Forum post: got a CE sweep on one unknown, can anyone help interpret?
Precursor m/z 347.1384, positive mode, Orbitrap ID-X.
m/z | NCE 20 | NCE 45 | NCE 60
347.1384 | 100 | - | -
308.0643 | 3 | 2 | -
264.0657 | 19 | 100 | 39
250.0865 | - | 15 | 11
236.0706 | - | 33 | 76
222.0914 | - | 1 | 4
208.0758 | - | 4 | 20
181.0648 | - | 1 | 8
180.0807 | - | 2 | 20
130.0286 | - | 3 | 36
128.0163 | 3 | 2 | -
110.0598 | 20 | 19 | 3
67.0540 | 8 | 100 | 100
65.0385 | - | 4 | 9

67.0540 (C5H7+) becomes the base peak at high energy, while 347.1384 (C21H19N2O3+) holds that role at low energy.
1. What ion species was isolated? [M+H]+
2. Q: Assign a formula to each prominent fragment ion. 264.0657 C16H10NO3+, 250.0865 C16H12NO2+, 236.0706 C15H10NO2+, 208.0758 C14H10NO+, 180.0807 C13H10N+, 130.0286 C8H4NO+, 110.0598 C6H8NO+, 67.0540 C5H7+
3. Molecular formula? C21H18N2O3
4. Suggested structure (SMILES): Cc1cc(N2C(=O)c3ccccc3C2=O)ccc1C(=O)N1CC=CCC1
